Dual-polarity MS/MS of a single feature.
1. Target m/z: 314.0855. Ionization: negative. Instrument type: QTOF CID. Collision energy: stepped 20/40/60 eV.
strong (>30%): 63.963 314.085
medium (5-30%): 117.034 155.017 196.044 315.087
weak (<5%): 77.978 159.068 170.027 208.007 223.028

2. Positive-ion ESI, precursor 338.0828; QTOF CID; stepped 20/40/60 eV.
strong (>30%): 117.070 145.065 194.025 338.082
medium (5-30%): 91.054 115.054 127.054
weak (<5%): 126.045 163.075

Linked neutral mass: 315.0928 from 314.0855 as [M-H]-, 315.0936 from 338.0828 as [M+Na]+
Give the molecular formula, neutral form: C17H17NO3S. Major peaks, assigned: from the [M-H]- precursor, 196.044 C9H10NO2S-, 155.017 C7H7O2S-, 117.034 C8H5O-, 77.978 CH2O2S-, 63.963 O2S-. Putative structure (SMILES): CC(NS(=O)(=O)Cc1ccccc1)c1cc2ccccc2o1.
